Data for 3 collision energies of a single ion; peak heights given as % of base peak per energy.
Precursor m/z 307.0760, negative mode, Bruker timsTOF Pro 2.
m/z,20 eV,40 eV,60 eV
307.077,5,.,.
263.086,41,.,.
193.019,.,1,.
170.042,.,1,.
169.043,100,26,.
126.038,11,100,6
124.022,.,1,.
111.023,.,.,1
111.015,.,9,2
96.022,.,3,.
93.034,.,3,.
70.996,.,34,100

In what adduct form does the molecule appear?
[M-H]-
Anyone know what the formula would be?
C14H16N2O4S
Propose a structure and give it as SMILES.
CCc1nc(C)c(C(=O)NCc2cc(C)c(C(=O)O)o2)s1
